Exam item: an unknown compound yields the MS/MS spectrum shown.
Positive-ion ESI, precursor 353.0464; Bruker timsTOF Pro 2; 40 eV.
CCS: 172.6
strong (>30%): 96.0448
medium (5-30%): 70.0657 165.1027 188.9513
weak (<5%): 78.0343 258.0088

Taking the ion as [M+H]+, the neutral mass is 353.0464 - 1.0073 = 352.0391 Da.
formula_candidates=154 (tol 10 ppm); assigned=C16H14Cl2N2O3; error=+2.8 ppm; rdbe=10
Key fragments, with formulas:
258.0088 C11H10Cl2NO2+, loss of C5H5NO
188.9513 C7H3Cl2O2+, loss of C9H12N2O
165.1027 C9H13N2O+, loss of C7H2Cl2O2
96.0448 C5H6NO+, loss of C11H9Cl2NO2
70.0657 C4H8N+, loss of C12H7Cl2NO3; pyrrolinium (proline/pyrrolidine immonium)
This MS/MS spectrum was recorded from c1ccncc1OC1CCN(C(=O)c2c(O)cc(Cl)cc2Cl)C1, which has the formula C16H14Cl2N2O3.
